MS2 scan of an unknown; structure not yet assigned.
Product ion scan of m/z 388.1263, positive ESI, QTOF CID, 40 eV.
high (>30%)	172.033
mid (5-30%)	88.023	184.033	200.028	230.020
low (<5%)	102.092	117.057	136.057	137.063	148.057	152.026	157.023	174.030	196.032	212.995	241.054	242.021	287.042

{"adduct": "[M+H]+", "formula": "C17H23ClFN3O2S", "groups": "amide, secondary amine, tertiary amine, thioether, benzene ring, morpholine, aryl fluoride", "smiles": "C1(C(=O)NCC(c2c(F)cccc2Cl)N2CCOC(C)C2)CSCN1", "name": "N-[2-(2-chloro-6-fluorophenyl)-2-(2-methylmorpholin-4-yl)ethyl]-1,3-thiazolidine-4-carboxamide"}
